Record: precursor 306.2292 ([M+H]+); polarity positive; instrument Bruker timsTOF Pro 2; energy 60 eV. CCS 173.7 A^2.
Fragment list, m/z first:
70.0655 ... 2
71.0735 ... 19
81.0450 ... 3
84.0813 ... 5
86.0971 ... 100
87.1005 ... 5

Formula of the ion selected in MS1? C16H28N5O+
Major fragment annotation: 86.0971 C5H12N+; 84.0813 C5H10N+; 71.0735 C4H9N+
Which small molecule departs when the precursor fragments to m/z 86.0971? C11H16N4O
Which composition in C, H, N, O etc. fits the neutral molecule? C16H27N5O
Putative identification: 2-(dimethylamino)-1-(3-{methyl[(pyrimidin-2-yl)methyl]amino}pyrrolidin-1-yl)butan-1-one
Write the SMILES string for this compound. CCC(C(=O)N1CCC(N(C)Cc2ncccn2)C1)N(C)C
